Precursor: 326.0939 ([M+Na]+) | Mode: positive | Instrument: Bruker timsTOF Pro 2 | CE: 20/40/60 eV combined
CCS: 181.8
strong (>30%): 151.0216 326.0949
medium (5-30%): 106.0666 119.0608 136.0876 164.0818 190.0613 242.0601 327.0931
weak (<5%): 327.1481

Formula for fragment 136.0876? C7H10N3+
Which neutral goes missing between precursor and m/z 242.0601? C3H4N2O
What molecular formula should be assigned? C15H17N3O2S
Substructures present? amide, pyrrolidine, thiophene
Which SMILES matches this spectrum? Cc1nc(C2CCCN2C(=O)c2cc3c(s2)CCC3)no1
